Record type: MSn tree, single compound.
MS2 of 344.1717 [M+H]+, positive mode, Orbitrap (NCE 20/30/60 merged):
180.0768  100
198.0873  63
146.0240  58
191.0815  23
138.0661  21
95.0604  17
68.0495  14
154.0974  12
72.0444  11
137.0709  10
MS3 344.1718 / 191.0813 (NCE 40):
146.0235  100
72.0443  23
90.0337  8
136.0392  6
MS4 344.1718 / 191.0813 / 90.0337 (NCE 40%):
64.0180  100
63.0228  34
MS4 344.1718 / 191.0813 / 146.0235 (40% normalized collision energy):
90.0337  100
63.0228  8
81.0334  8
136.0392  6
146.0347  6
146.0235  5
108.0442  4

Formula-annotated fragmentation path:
C17H22N5O3+, minus C7H11N3O gives C10H11N2O2+, minus C4H7NO2 gives C6H4N+
C17H22N5O3+, minus C7H11N3O gives C10H11N2O2+, minus C2H7N gives C8H4NO2+
formula: C17H21N5O3
smiles: CN(C)C(=O)c1ccc(NC(=O)N2CCC(c3noc(C)n3)C2)cc1
